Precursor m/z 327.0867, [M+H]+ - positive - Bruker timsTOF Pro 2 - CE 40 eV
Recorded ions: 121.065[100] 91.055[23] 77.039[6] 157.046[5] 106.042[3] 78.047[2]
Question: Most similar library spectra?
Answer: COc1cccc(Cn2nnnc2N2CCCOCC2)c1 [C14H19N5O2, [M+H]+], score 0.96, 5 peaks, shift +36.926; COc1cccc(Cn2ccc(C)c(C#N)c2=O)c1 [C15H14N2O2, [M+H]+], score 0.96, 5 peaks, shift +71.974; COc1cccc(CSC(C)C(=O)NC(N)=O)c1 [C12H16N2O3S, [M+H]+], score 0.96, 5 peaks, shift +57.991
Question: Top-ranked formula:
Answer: C16H16F2O3S
Question: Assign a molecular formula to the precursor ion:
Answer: C16H17F2O3S+
Question: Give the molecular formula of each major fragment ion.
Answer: 157.046 C8H7F2O+; 121.065 C8H9O+; 91.055 C7H7+; 77.039 C6H5+
Question: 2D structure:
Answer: COc1cccc(CS(=O)Cc2cccc(OC(F)F)c2)c1
